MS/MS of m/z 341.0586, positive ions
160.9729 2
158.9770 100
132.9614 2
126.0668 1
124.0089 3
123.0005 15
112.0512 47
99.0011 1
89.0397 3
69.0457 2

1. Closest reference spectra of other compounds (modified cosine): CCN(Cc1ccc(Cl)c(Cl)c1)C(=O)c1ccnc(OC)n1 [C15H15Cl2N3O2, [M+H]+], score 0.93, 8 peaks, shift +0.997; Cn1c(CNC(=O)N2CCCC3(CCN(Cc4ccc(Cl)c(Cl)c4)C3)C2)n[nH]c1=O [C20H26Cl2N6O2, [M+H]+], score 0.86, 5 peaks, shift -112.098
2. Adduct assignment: [M+H]+
3. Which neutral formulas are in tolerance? C7H16ClF2N4O5P (-0.5 ppm), C15H14F2N2OS2 (-0.7 ppm), C14H14Cl2N4O2 (+5.7 ppm); 123 CHNOPSFCl formulas within 10 ppm
4. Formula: C14H14Cl2N4O2
5. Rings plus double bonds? 9
6. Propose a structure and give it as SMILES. Cn1nc2n(c1=O)CCN(C(=O)Cc1ccc(Cl)c(Cl)c1)C2
7. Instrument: Bruker timsTOF Pro 2
8. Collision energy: 60 eV
9. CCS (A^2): 163.9
